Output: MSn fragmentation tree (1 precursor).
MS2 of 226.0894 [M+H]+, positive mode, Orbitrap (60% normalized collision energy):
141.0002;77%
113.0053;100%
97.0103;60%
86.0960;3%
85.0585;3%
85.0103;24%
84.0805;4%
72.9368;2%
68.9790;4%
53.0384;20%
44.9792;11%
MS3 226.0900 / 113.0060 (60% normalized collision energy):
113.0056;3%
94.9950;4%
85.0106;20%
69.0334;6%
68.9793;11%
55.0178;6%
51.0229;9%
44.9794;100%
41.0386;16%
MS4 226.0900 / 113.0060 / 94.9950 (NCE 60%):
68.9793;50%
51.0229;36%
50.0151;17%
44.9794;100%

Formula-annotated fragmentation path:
C11H16NO2S+, minus C6H11NO gives C5H5OS+, minus H2O gives C5H3S+
FORMULA	C11H15NO2S
SMILES	C1CCCCN1Cc1ccc(C(=O)O)s1
